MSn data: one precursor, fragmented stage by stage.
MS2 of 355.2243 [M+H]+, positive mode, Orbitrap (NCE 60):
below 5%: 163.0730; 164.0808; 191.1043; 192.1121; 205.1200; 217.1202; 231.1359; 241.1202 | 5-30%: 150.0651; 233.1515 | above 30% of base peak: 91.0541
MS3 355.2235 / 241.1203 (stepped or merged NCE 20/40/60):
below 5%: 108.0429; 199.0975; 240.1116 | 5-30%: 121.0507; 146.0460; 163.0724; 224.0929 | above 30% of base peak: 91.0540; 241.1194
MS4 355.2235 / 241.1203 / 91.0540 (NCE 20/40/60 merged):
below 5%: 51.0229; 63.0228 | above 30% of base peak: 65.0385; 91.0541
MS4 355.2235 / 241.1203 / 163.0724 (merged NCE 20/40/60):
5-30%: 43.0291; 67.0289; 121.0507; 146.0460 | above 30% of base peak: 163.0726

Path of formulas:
C19H27N6O+, minus C7H14O gives C12H13N6+, minus C5H6N6 gives C7H7+
Q: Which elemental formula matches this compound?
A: C19H26N6O
Q: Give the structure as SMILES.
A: C(C)Cn1cnc2c(NCc3ccccc3)nc(NC(CC)CO)nc21
Q: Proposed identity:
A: Ca2+ channel agonist 1
